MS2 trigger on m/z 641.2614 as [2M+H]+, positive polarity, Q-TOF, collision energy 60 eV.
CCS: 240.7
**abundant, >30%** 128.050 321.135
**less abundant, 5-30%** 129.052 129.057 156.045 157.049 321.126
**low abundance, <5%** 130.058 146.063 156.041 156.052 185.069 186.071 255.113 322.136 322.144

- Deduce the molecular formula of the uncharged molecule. C18H16N4O2
- Propose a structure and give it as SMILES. n1c(C(=O)N2CCc3c(ncn(C)c3=O)C2)ccc2ccccc12
